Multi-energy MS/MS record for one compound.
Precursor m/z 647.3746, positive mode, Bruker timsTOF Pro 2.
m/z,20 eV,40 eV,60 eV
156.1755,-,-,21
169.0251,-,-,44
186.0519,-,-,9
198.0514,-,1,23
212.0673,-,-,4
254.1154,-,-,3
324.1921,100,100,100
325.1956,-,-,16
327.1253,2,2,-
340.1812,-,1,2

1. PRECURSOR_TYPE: [2M+H]+
2. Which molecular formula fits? C16H25N3O4
3. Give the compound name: 5-methoxy-6-(3,3,5,5-tetramethylazepane-1-carbonyl)-1,2,3,4-tetrahydropyrimidine-2,4-dione
4. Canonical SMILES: COc1c(C(=O)N2CCC(C)(C)CC(C)(C)C2)[nH]c(=O)[nH]c1=O
